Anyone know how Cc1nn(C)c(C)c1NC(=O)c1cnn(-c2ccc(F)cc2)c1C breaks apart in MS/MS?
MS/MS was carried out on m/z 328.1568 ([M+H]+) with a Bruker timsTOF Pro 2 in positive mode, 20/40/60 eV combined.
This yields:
328.1578 Th, 100 <C17H19FN5O+>
203.0625 Th, 90 <C11H8FN2O+>
177.0828 Th, 19 <C10H10FN2+>
175.0667 Th, 6 <C10H8FN2+>
174.0589 Th, 4 <C10H7FN2+>
163.0395 Th, 4
160.0438 Th, 4 <C9H5FN2+>
152.0817 Th, 7 <C7H10N3O+>
151.0674 Th, 4
148.0563 Th, 9
136.0557 Th, 10
134.0406 Th, 8
124.0875 Th, 6 <C6H10N3+>
109.0765 Th, 6 <C6H9N2+>
95.0296 Th, 6 <C6H4F+>
